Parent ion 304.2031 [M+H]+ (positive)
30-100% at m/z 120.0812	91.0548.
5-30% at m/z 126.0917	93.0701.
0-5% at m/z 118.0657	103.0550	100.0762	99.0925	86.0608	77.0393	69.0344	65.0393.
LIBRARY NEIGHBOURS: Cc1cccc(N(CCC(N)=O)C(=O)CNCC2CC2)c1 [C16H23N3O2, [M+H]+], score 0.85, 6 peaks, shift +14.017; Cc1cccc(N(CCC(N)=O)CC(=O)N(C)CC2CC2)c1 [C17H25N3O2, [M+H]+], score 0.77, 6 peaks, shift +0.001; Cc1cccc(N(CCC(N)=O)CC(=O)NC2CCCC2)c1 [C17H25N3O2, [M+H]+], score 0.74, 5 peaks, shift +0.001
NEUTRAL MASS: 303.1947
FORMULA: C17H25N3O2
DIAGNOSTIC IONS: 77.0393 = phenyl
SMILES: Cc1ccccc1NCCC(=O)N1CCN(C)C(=O)C1(C)C
INSTRUMENT: Bruker timsTOF Pro 2
COLLISION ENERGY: 60 eV
